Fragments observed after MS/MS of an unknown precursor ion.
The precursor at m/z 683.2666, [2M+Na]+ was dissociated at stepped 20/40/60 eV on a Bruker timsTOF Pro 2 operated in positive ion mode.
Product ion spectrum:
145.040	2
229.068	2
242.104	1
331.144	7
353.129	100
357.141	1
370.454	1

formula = C18H19FN2O3
smiles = NC(=O)CCCNC(=O)c1cccc(COc2cccc(F)c2)c1
